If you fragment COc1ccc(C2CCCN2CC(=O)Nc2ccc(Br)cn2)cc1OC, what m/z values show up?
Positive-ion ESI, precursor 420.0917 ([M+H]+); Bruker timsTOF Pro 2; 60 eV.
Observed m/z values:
**strong (above 30% of base peak)** 145.065 [C10H9O+], 151.076 [C9H11O2+], 160.088 [C9H10N3+], 172.970 [C5H6BrN2+], 176.084 [C9H10N3O+], 184.971 [C6H6BrN2+], 212.966 [C7H6BrN2O+]
**medium (5-30%)** 159.081 [C11H11O+]
